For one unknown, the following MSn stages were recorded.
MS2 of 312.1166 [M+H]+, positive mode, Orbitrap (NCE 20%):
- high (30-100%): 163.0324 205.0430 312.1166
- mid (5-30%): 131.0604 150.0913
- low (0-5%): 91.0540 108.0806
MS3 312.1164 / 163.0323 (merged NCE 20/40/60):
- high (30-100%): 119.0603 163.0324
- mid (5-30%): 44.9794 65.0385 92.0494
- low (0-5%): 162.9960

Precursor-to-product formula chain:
C17H18N3OS+, minus C9H11NO gives C8H7N2S+
Question: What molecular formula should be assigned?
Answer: C17H17N3OS
Question: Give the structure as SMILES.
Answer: O=C(CSCc1nc2ccccc2[nH]1)NCc1ccccc1
